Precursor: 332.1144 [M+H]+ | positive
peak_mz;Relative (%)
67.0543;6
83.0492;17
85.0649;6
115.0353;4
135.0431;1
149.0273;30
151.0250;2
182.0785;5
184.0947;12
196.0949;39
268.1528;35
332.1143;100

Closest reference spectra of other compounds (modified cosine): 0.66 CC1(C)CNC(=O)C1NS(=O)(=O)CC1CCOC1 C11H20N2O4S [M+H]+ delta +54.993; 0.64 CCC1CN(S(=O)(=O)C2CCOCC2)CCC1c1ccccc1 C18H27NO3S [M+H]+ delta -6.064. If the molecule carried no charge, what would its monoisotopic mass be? 331.1065. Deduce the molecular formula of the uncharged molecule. C12H20F3NO4S. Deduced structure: O=S(=O)(CC1CCOC1)N1CCC(C(O)C(F)(F)F)CC1. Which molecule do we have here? 2,2,2-trifluoro-1-{1-[(oxolan-3-yl)methanesulfonyl]piperidin-4-yl}ethan-1-ol. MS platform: Bruker timsTOF Pro 2. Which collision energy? 20/40/60 eV combined. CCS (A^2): 163.1.
